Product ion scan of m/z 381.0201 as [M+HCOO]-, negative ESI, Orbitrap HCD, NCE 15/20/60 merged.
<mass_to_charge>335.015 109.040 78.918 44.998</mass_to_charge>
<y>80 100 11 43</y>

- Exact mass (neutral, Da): 336.0222
- Best-fit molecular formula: C13H13BrN4O2
- Key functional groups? amide, pyridine, aryl bromide
- Structure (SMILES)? Cc1ccc(=O)n(CCNC(=O)c2cncc(Br)c2)n1
